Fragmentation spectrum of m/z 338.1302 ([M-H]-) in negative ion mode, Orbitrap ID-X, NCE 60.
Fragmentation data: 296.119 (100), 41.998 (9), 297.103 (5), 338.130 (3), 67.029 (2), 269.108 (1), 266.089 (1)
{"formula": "C22H17N3O", "groups": "amide, benzene ring", "smiles": "CC(=O)Nc1ccc2nc(-c3ccccc3)c(-c3ccccc3)nc2c1"}
